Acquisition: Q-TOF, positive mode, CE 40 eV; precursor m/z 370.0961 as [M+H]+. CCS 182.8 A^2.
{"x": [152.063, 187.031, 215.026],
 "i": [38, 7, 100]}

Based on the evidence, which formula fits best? C19H16ClN3O3. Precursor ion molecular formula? C19H17ClN3O3+. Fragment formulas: 215.026 C13H8ClO+; 187.031 C12H8Cl+; 152.063 C12H8+. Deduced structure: O=C(c1cc(-c2ccccc2)ccc1Cl)N1CCOC(c2ncon2)C1.
